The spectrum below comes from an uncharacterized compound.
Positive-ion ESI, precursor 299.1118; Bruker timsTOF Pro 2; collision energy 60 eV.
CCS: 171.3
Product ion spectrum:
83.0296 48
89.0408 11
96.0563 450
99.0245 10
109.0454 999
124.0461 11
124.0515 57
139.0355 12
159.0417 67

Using [M+H]+, the arithmetic 299.1118 - 1.0073 gives 298.1045 Da for M.
Against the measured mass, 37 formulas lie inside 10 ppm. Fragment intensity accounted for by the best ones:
C13H13F3N4O +1.3 ppm, 100%
C10H14F4N4O2 -2.6 ppm, 99%
C11H18F3N2O2P -4.3 ppm, 99%
C9H20FN4O2PS +5.6 ppm, 100%
Candidate C13H13F3N4O preferred (+1.3 ppm, RDBE 8); candidates such as C9H20FN4O2PS achieve the same coverage only with more heteroatom kinds.
Main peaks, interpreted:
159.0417 C8H6F3+, loss of C5H8N4O
124.0515 C5H6N3O+, loss of C8H8F3N
Give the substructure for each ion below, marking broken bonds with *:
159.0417 *C(c1ccccc1)C(F)(F)F
124.0515 *C(=O)Cc1nc(C)n[nH]1
Record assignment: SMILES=c1cccc(C(NC(=O)Cc2nc(C)n[nH]2)C(F)(F)F)c1; formula=C13H13F3N4O
